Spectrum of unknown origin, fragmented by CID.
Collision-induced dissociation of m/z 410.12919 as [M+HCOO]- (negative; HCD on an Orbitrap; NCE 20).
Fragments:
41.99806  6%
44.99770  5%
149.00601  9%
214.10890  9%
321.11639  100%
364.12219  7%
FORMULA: C19H19N5OS
SMILES: CCc1c(C#N)c(SC(C(N)=O)c2ccccc2)nc(N(C)C)c1C#N
